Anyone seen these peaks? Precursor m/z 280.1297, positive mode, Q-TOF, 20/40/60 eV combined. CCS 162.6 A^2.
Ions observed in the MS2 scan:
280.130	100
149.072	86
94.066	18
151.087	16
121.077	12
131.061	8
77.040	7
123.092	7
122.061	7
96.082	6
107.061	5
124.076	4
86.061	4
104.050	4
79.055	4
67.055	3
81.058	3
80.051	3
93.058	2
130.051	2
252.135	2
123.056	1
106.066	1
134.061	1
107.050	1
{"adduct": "[M+H]+", "formula": "C13H17N3O4", "precursor_ion": "C13H18N3O4+", "smiles": "CC(C)c1ncncc1C(=O)N1CCOC(C(=O)O)C1"}
